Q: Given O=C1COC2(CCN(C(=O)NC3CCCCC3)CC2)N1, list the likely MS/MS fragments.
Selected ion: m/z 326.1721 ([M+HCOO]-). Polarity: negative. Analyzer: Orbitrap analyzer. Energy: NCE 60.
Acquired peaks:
+ below 5%: 52.0188 [C3H2N-] 73.0290 [C3H5O2-] 98.0242 [C4H4NO2-] 108.0450 [C6H6NO-] | ++ 5-30%: 68.0501 [C4H6N-] 97.0766 [C5H9N2-] 126.0555 [C6H8NO2-] | +++ above 30% of base peak: 44.9977 96.0450 [C5H6NO-] 155.0820 [C7H11N2O2-]
